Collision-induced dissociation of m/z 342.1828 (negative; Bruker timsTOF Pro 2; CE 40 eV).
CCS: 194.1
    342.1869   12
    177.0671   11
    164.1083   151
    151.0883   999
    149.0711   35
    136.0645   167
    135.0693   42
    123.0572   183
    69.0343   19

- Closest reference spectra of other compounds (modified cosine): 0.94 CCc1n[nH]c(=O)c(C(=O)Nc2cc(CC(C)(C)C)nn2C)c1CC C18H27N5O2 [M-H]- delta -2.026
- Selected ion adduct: [M-H]-
- Neutral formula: C19H25N3O3
- Candidate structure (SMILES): CCc1n[nH]c(=O)c(C(=O)Nc2cccc(COC(C)C)c2)c1CC
